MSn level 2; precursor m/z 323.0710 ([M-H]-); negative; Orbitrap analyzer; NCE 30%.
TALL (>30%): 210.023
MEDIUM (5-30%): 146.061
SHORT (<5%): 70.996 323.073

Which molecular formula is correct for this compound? C14H16N2O5S
Which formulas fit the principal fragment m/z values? 210.023 C9H8NO3S-; 146.061 C9H8NO-
Canonical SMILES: CN1C(=O)Cc2cc(S(=O)(=O)N3CCCC3C(=O)O)ccc21
